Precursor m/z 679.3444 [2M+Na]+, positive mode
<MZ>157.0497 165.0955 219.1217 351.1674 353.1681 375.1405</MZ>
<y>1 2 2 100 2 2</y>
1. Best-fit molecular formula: C19H24N2O3
2. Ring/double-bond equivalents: 9
3. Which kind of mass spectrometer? Bruker timsTOF Pro 2
4. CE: 20/40/60 eV combined
5. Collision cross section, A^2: 249.9
